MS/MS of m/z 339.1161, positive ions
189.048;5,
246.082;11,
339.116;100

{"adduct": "[M+H]+", "neutral_mass": "338.1089", "candidate_formulas": "C19H18N2O2S (-0.2 ppm), C18H20ClFO3 (+1.0 ppm), C11H22N4O4S2 (+1.7 ppm); 39 CHNOPSFCl formulas within 5 ppm", "formula": "C19H18N2O2S", "fragments": "246.082 C13H14N2OS+; 189.048 C10H9N2S+", "smiles": "CC(Oc1ccccc1)C(=O)NCc1ccnc(-c2ccsc2)c1", "instrument": "Orbitrap ID-X", "collision_energy": "NCE 20"}
